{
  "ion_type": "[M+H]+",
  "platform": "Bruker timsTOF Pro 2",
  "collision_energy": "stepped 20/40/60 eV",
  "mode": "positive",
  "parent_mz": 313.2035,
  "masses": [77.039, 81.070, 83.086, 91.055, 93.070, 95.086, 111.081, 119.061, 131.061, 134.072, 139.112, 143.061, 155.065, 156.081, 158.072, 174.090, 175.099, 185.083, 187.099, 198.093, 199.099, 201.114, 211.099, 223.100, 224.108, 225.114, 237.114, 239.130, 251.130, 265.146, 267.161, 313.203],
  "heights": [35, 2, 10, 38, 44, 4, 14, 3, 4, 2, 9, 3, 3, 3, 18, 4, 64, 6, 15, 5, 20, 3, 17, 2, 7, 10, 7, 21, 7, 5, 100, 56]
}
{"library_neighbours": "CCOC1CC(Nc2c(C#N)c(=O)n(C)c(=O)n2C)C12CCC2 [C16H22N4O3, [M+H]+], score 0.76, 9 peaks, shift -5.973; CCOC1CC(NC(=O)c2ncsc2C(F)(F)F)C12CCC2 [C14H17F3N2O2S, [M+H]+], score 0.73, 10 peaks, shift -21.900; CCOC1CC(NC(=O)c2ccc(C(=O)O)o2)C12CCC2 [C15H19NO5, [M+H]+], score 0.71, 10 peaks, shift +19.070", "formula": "C18H24N4O", "precursor_ion": "C18H25N4O+", "neutral_losses": "C2H6O (ethanol) to 267.161", "groups": "aniline nitrogen; benzene ring", "smiles": "CCOC1CC(Nc2cccc(-c3ncn(C)n3)c2)C12CCC2"}
